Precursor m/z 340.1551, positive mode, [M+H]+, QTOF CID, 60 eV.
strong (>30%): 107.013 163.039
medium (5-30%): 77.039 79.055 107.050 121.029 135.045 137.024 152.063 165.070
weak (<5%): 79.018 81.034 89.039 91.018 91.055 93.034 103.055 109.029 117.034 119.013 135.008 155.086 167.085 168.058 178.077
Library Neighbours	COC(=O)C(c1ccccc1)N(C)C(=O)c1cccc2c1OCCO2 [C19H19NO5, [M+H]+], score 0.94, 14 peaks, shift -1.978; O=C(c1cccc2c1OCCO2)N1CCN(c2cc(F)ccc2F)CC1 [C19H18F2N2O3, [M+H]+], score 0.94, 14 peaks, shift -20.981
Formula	C20H21NO4
Fragments	163.039 C9H7O3+; 137.024 C7H5O3+; 135.045 C8H7O2+; 121.029 C7H5O2+; 107.050 C7H7O+; 107.013 C6H3O2+; 79.055 C6H7+; 77.039 C6H5+
Rdbe	11
Smiles	CC1CN(C(=O)c2cccc3c2OCCO3)CC(c2ccccc2)O1
